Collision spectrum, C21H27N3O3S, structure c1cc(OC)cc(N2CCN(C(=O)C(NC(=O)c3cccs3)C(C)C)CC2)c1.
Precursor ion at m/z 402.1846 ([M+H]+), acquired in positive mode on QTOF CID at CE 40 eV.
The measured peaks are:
110.9903	981	C5H3OS+
148.0762	22	C9H10NO+
150.0922	271	C9H12NO+
176.1082	32	C11H14NO+
182.0642	391	C9H12NOS+
184.0616	24	C11H8N2O+
191.1188	37	C11H15N2O+
193.1344	999	C11H17N2O+
